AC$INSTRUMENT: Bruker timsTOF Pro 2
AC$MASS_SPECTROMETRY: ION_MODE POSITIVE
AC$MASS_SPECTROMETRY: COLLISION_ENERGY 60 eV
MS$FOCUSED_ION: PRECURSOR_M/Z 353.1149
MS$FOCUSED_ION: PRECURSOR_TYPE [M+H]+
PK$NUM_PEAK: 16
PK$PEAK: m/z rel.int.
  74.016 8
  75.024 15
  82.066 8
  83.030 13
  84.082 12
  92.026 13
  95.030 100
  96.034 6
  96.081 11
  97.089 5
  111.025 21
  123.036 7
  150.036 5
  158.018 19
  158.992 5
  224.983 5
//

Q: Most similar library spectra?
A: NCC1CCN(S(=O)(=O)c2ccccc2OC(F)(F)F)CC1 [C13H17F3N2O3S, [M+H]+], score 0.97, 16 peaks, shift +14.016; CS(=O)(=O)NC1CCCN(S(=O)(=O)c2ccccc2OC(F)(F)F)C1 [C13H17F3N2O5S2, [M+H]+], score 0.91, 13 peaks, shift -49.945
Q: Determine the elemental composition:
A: C14H19F3N2O3S
Q: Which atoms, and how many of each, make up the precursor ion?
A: C14H20F3N2O3S+
Q: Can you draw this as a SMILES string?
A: C(NC)C1CCN(S(=O)(=O)c2ccccc2OC(F)(F)F)CC1
